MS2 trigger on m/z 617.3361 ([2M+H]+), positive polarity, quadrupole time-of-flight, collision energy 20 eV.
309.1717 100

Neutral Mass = 308.1637
Formula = C18H20N4O
Fragments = 309.1717 C18H21N4O+
